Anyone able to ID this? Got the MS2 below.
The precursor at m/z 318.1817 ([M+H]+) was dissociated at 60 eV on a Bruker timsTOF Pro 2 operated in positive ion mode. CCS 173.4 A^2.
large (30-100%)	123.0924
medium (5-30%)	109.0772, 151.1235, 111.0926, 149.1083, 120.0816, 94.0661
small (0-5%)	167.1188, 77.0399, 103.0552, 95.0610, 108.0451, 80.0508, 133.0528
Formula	C17H23N3O3
Smiles	CC(=O)Nc1ccc(OCC(O)Cn2nc(C)c(C)c2C)cc1
